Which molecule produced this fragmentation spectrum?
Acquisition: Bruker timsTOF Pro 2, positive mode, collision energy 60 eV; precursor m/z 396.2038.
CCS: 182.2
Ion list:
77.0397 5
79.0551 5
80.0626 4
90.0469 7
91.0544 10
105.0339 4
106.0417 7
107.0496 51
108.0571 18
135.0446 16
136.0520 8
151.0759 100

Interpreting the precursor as [M+H]+ gives M = 396.2038 - 1.0073, i.e. 395.1965 Da.
Within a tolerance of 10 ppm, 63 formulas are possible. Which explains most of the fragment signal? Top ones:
C18H26FN5O4 -0.9 ppm, 100%
C21H25N5O3 +2.0 ppm, 100%
C19H30N3O4P -2.2 ppm, 100%
C20H29NO7 +5.4 ppm, 100%
C21H25N5O3 and C20H29NO7 explain the fragments about equally well. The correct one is C21H25N5O3 (+2.0 ppm, RDBE 12).
Main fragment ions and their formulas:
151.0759 C9H11O2+, loss of C12H15N5O
136.0520 C6H6N3O+, loss of C15H20N2O2
135.0446 C8H7O2+, loss of C13H19N5O
108.0571 C5H6N3+, loss of C16H20N2O3
107.0496 C7H7O+, loss of C14H19N5O2; hydroxybenzyl
106.0417 C5H4N3+, loss of C16H22N2O3
91.0544 C7H7+, loss of C14H19N5O3; benzyl/tropylium
90.0469 C7H6+, loss of C14H20N5O3
77.0397 C6H5+, loss of C15H21N5O3; phenyl
Product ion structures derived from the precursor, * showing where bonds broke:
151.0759 *Cc1ccc(OC)c(OC)c1
136.0520 *Cn1ncc(C)c1NC(*)=O
135.0446 *c1ccc(OC)c(OC)c1
108.0571 *Cn1ncc(C)c1N*
The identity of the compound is c1nn(Cc2ccc(OC)c(OC)c2)c(NC(=O)c2cc(N(C)C)ccn2)c1C, formula C21H25N5O3.
Isomers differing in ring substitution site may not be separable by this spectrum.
